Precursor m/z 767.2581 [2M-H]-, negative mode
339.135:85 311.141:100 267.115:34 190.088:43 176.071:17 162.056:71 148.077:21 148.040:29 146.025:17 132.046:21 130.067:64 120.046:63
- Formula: C20H20N2O6
- Give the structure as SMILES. COc1ccc(CNC(=O)CN2C(=O)C(C)Oc3ccccc32)cc1C(=O)O
- MS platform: Bruker timsTOF Pro 2
- CE: 60 eV
- CCS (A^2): 261.1
